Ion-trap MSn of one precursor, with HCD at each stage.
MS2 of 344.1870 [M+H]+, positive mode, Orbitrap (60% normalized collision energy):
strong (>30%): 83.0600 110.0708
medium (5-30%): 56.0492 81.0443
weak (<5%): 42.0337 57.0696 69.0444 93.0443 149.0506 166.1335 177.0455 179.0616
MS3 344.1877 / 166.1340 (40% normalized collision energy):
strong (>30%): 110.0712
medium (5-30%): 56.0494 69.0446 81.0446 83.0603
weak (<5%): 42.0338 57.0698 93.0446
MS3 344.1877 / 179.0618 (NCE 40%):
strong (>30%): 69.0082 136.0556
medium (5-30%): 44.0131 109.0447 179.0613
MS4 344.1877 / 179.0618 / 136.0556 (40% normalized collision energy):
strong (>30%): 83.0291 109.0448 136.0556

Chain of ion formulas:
C18H23FN5O+, minus C9H7FN2O gives C9H16N3+
C18H23FN5O+, minus C9H15N3 gives C9H8FN2O+, minus CHNO gives C8H7FN+
Formula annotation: C18H22FN5O. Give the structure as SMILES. Cc1cc(-c2noc(C(C)Nc3cnn(C(C)(C)C)c3)n2)ccc1F.
